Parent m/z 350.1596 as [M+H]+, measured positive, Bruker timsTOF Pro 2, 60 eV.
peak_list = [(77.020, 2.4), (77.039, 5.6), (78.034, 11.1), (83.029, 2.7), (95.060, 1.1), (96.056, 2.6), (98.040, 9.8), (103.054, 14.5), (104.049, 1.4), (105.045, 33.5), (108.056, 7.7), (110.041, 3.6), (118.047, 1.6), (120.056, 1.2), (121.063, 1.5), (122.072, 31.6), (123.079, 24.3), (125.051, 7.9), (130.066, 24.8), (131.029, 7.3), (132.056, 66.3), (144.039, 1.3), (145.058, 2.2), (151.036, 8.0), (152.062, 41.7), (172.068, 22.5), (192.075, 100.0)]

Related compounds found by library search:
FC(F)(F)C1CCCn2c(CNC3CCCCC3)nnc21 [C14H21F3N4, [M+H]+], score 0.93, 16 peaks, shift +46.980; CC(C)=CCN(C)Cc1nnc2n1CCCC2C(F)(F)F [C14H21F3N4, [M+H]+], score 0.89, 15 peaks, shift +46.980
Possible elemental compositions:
C14H19F4N5O (-0.7 ppm), C17H18F3N5 (+2.6 ppm), C11H20F5N5O2 (-4.0 ppm), C11H21ClFN9O (-5.3 ppm); 52 CHNOPSFCl formulas within 10 ppm
Q: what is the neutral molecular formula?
C17H18F3N5
Are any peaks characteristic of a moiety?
77.039 = phenyl
Structure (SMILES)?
CC(NCc1nnc2n1CCCC2C(F)(F)F)c1ccc(C#N)cc1
